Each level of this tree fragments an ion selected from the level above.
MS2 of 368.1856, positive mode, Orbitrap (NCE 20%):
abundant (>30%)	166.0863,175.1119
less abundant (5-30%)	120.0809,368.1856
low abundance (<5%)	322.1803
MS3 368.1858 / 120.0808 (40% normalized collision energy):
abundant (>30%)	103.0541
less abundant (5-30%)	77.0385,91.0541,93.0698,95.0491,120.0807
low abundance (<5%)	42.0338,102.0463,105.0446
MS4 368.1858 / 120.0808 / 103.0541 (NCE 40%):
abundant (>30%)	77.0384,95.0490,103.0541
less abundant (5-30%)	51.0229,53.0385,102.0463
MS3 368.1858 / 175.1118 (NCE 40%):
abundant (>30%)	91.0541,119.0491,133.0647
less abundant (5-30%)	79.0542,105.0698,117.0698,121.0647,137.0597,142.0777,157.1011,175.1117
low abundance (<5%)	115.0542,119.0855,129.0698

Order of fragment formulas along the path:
C22H26NO4+, minus C14H16O4 gives C8H10N+, minus H3N gives C8H7+
C22H26NO4+, minus C10H11NO3 gives C12H15O+
{"adduct": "[M+H]+", "formula": "C22H25NO4", "class": "Organic acids and derivatives > Carboxylic acids and derivatives", "smiles": "C(Cc1ccccc1)(NC(=O)Cc1ccc2c(c1)CCC(C)(C)O2)C(=O)O"}
